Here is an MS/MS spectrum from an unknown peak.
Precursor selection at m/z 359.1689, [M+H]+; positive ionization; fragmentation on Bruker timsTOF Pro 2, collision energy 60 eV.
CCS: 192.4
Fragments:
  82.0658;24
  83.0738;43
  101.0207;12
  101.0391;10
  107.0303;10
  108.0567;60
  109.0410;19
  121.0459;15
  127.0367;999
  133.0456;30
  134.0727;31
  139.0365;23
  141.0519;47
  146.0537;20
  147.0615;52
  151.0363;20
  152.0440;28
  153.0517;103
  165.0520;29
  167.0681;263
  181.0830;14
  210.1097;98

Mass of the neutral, [M+H]+ basis: 359.1689 - 1.0073 = 358.1616 Da
Taking C19H20F2N4O from the 67 candidates at 10 ppm (+3.1 ppm error, RDBE 11).
So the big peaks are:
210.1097 C12H14F2N+, loss of C7H7N3O
167.0681 C10H9F2+, loss of C9H12N4O
153.0517 C9H7F2+, loss of C10H14N4O
141.0519 C8H7F2+, loss of C11H14N4O
127.0367 C7H5F2+, loss of C12H16N4O
83.0738 C5H9N+, loss of C14H12F2N3O
Suggested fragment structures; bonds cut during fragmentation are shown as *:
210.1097 *CN1CCCC(c2cc(F)ccc2F)C1
127.0367 *C(*)c1cc(F)ccc1F
83.0738 *C1CCCN(*)C1
Annotation: c1(CN2CCCC(c3cc(F)ccc3F)C2)cc(-c2cnn(C)c2)no1, C19H20F2N4O
